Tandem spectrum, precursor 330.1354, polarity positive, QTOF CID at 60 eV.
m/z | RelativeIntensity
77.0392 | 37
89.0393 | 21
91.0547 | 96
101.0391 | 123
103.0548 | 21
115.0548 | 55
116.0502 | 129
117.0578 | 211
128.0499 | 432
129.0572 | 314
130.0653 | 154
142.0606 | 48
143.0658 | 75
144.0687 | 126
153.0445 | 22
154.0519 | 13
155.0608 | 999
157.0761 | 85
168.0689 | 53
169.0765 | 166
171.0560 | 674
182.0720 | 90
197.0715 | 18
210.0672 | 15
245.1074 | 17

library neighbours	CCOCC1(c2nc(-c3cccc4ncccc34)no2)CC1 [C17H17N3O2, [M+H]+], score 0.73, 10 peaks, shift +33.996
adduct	[M+H]+
candidate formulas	C19H15N5O (+1.4 ppm), C11H19F4N5S (-4.9 ppm), C18H19NO5 (+5.5 ppm), C17H25Cl2NO (-9.7 ppm); 44 CHNOPSFCl formulas within 10 ppm
formula	C19H15N5O
fragments	171.0560 C10H7N2O+, 155.0608 C10H7N2+, 128.0499 C9H6N+
diagnostic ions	91.0547 = benzyl/tropylium; 77.0392 = phenyl
rdbe	15
groups	amide, benzene ring, pyridine
smiles	O=C(Nc1cccc2cnccc12)c1cn(Cc2ccccc2)nn1
